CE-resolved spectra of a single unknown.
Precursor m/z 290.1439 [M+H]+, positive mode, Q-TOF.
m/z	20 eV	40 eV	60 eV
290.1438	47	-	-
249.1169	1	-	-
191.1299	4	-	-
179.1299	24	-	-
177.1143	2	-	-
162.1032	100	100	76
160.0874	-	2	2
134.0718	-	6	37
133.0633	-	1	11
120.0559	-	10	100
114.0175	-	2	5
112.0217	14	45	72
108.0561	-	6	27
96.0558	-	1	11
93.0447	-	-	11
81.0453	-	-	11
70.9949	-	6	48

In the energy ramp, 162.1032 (C9H12N3+) starts as the base peak and 120.0559 (C6H6N3+) ends as it.
Fragments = 179.1299 C9H15N4+, 162.1032 C9H12N3+, 134.0718 C7H8N3+, 133.0633 C7H7N3+, 120.0559 C6H6N3+, 112.0217 C5H6NS+, 108.0561 C5H6N3+, 96.0558 C4H6N3+
Formula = C14H19N5S
Smiles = Cc1ncc(CNCC2CCCN2c2cccnn2)s1
